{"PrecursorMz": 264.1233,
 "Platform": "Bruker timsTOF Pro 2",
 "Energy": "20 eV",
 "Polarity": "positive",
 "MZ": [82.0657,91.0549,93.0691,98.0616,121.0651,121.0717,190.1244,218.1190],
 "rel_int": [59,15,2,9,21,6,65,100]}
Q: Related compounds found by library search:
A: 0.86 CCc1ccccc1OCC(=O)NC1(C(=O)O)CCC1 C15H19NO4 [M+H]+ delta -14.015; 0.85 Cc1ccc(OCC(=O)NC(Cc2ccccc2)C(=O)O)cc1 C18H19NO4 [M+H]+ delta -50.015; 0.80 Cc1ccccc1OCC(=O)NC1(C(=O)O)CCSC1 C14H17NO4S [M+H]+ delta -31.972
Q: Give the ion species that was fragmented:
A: [M+H]+
Q: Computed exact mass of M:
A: 263.1158
Q: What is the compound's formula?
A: C14H17NO4
Q: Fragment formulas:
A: 218.1190 C13H16NO2+; 190.1244 C12H16NO+; 121.0651 C8H9O+; 91.0549 C7H7+; 82.0657 C5H8N+
Q: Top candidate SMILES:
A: Cc1ccccc1OCC(=O)NC1(C(=O)O)CCC1
